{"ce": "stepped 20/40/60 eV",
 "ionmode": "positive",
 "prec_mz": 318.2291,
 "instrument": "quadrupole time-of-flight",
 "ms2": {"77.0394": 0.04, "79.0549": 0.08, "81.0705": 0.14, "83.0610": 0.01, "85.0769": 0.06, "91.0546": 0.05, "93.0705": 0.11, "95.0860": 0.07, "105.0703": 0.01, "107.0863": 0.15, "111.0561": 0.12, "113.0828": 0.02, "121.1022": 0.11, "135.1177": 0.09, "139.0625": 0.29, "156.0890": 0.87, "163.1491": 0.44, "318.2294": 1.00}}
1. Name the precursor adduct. [M+H]+
2. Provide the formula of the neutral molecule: C17H27N5O
3. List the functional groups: urea
4. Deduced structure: Cc1c(NC(=O)NC(C)C23CC4CC(CC(C4)C2)C3)nnn1C
